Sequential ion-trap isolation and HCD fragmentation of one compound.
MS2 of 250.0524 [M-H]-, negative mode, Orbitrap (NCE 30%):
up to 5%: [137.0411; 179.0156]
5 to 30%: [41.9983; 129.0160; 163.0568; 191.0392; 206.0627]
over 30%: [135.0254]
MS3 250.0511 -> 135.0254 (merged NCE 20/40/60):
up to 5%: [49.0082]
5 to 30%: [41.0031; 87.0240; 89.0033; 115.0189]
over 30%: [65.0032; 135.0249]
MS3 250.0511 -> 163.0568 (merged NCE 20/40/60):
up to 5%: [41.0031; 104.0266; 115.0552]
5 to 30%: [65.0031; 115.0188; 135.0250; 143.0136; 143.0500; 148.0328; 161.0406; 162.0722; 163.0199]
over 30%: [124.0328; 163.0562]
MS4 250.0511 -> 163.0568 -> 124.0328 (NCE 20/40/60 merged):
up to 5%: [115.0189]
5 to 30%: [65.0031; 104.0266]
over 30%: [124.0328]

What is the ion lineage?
C12H9FNO4- -(C4H5NO3)-> C8H4FO-
Question: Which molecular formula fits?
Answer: C12H10FNO4
Question: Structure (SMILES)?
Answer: CC(NC(=O)c1cc2cc(F)ccc2o1)C(=O)O
